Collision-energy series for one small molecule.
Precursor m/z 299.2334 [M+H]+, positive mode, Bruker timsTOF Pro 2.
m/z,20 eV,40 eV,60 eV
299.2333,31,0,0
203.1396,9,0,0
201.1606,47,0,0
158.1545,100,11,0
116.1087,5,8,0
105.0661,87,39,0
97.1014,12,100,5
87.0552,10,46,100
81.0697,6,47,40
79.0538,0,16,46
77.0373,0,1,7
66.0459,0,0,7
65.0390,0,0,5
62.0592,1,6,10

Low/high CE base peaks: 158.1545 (C9H20NO+) / 87.0552 (C3H7N2O+).
Formula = C16H30N2O3
Smiles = CC1CCCCC1OCCNC(=O)NC(C)(CO)C1CC1
